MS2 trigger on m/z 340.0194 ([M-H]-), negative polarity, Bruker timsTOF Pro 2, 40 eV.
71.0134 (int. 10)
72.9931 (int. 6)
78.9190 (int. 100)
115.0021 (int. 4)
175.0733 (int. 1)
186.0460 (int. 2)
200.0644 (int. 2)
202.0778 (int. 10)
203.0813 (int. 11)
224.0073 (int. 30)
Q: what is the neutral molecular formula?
C14H16BrNO4
Which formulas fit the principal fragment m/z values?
224.0073 C10H11BrN-; 115.0021 C4H3O4-; 78.9190 Br-; 72.9931 C2HO3-; 71.0134 C3H3O2-
SMILES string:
CC1(C)CN(C(=O)COCC(=O)O)c2ccc(Br)cc21
